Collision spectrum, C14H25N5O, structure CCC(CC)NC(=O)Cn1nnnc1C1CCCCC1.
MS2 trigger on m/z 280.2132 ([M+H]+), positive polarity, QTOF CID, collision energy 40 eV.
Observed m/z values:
# 30-100%
83.0864 [C6H11+], 86.0971 [C5H12N+], 100.1126 [C6H14N+], 128.1076 [C7H14NO+]
# 5-30%
69.0701 [C5H9+], 71.0862 [C5H11+], 110.0975 [C7H12N+], 167.1181
CCS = 177.0
